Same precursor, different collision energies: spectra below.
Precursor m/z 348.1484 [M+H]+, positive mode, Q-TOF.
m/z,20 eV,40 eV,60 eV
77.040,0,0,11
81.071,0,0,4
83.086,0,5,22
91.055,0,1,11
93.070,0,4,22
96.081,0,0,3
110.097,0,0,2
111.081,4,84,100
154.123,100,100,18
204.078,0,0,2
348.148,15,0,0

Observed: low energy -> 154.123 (C9H16NO+) base peak; high energy -> 111.081 (C7H11O+) base peak.
1. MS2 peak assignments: 154.123 C9H16NO+, 111.081 C7H11O+, 93.070 C7H9+, 91.055 C7H7+, 83.086 C6H11+, 77.040 C6H5+
2. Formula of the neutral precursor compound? C18H22ClN3O2
3. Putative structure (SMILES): Clc1ccc(-c2noc(CCN3CCC4(CCCOC4)C3)n2)cc1
